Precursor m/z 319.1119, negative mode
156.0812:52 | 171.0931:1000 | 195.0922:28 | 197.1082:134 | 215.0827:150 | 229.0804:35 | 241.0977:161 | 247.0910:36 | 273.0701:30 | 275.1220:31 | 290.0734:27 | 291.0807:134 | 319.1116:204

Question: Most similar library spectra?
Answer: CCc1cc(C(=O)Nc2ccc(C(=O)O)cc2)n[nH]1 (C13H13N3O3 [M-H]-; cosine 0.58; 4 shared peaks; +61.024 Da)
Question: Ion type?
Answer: [M-H]-
Question: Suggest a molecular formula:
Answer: C16H20N2O3S
Question: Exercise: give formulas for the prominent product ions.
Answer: 291.0807 C14H15N2O3S-, 241.0977 C14H13N2O2-, 215.0827 C12H11N2O2-, 197.1082 C13H13N2-, 171.0931 C11H11N2-
Question: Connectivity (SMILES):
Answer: CCS(=O)CCNc1c(C(=O)O)cnc2c(C)c(C)ccc12
Question: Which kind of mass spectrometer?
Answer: Bruker timsTOF Pro 2
Question: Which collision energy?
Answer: 20 eV
Question: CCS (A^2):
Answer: 189.5
